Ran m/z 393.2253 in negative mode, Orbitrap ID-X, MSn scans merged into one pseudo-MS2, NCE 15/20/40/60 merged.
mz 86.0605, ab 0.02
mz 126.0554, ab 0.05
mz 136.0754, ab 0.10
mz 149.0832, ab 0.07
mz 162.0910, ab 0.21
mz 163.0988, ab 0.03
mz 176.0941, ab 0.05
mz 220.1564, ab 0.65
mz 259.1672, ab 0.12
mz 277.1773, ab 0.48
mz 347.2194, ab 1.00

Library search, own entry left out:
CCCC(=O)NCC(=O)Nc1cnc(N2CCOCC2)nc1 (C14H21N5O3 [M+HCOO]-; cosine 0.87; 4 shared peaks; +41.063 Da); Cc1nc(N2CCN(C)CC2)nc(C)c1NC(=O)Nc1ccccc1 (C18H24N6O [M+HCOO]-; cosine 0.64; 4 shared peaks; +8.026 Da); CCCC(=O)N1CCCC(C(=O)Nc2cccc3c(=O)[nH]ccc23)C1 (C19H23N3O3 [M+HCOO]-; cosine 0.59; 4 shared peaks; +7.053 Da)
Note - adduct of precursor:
[M+HCOO]-
Formula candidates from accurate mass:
C17H28N6O2 (-0.8 ppm), C22H30F2O (+1.8 ppm), C12H28F4N6O (+2.9 ppm), C19H37ClOS (+5.0 ppm); 10 CHNOPSFCl formulas within 5 ppm
Formula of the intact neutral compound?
C17H28N6O2
Exercise: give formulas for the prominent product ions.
347.2194 C17H27N6O2-, 277.1773 C13H21N6O-, 259.1672 C13H19N6-, 220.1564 C11H18N5-, 176.0941 C8H10N5-, 162.0910 C8H10N4-, 149.0832 C7H9N4-, 136.0754 C6H8N4-
Which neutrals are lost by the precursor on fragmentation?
CH2O2 (formic acid from the adduct) to 347.2194
Annotation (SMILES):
CCCC(=O)NCC(=O)Nc1c(C)nc(N2CCN(C)CC2)nc1C
